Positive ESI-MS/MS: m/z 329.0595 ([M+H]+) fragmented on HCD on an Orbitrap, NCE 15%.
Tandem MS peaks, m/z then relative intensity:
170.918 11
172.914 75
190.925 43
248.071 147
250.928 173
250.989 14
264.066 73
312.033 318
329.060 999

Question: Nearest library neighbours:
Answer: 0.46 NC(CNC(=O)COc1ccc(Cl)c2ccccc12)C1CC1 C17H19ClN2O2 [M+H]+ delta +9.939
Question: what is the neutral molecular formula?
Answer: C16H12N2O4S
Question: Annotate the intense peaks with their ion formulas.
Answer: 312.033 C16H10NO4S+, 248.071 C16H10NO2+
Question: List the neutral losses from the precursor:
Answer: H3N (ammonia) to 312.033
Question: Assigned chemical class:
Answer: Naphthalenes / Naphthoquinones
Question: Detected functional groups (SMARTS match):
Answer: ketone; aniline nitrogen; sulfonamide; benzene ring
Question: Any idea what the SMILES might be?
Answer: NS(=O)(=O)c1ccc(NC2=CC(=O)c3ccccc3C2=O)cc1
